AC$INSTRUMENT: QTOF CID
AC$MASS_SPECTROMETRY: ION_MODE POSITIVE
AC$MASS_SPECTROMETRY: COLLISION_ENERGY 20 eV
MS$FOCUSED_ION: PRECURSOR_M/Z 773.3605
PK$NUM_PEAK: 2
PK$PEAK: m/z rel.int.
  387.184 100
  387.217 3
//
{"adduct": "[2M+H]+", "formula": "C20H23FN4O3"}
